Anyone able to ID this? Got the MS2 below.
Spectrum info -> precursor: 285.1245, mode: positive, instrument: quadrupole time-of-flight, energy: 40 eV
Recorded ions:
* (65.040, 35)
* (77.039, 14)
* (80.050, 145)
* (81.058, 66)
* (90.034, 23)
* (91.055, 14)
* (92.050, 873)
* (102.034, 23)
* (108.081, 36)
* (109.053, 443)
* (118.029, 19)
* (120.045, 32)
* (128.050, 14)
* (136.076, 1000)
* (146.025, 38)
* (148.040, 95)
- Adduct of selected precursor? [M+H]+
- Which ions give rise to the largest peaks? 148.040 C8H6NO2+, 136.076 C8H10NO+, 109.053 C6H7NO+, 92.050 C6H6N+, 80.050 C5H6N+
- what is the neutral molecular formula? C16H16N2O3
- Structural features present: methoxy, nitrile, benzene ring, pyridine
- Structure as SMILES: COc1cc(C#N)ccc1OCCn1cccc(C)c1=O
